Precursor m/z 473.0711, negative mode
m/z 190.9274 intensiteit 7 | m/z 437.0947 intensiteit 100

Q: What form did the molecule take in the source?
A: [M+Cl]-
Q: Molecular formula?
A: C20H23ClN2O5S
Q: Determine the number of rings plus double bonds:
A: 10
Q: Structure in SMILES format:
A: C1COC(CNC(=O)COc2ccc(S(=O)(=O)NCc3ccccc3)cc2Cl)C1
Q: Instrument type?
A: Orbitrap ID-X
Q: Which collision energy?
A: NCE 15
